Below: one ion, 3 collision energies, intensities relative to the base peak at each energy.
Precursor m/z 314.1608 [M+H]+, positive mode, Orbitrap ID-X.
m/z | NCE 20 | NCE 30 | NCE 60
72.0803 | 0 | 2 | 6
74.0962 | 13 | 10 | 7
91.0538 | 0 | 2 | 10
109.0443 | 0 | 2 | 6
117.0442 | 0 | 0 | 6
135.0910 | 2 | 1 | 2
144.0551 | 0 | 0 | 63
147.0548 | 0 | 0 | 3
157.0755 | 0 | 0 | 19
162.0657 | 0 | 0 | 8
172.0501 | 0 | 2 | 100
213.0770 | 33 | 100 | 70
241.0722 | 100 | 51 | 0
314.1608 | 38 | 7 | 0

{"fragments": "241.0722 C12H9N4O2+, 213.0770 C11H9N4O+, 74.0962 C4H12N+", "formula": "C16H19N5O2", "smiles": "CCN(CC)C(=O)Cn1c(=O)c2nnc(C)n2c2ccccc21"}
